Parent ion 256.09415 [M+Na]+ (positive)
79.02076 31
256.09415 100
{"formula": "C13H15NO3", "instrument": "Orbitrap ID-X", "collision_energy": "NCE 20"}
